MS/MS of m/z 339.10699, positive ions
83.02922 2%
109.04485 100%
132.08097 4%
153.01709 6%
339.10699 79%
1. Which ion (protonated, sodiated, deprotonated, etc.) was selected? [M+H]+
2. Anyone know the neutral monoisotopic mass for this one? 338.1001
3. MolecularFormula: C18H15FN4S
4. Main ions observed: 109.04485 C7H6F+
5. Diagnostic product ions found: 109.04485 = fluorobenzyl
6. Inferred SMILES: Cc1cc(C)cc(-c2nnc3sc(Cc4ccc(F)cc4)nn23)c1
7. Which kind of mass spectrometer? Orbitrap ID-X
8. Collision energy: stepped or merged NCE 20/45/60
